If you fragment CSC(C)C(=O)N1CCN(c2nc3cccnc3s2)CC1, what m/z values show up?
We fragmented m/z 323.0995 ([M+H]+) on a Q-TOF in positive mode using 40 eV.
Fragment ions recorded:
strong (>30%): 75.0268 [C3H7S+] 150.0258 164.0288 [C7H6N3S+] 177.0364 178.0442 [C8H8N3S+] 221.0864 [C10H13N4S+]
medium (5-30%): 137.0186 152.0277 [C6H6N3S+] 166.0248 172.0801 [C8H14NOS+] 176.0292 [C8H6N3S+] 219.0704 [C10H11N4S+] 223.0819
weak (<5%): 70.0654 [C4H8N+] 125.0838 126.0918 [C7H12NO+] 136.0102 [C6H4N2S+] 179.0322 180.0410 204.0603 [C10H10N3S+]
Collision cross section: 178.6
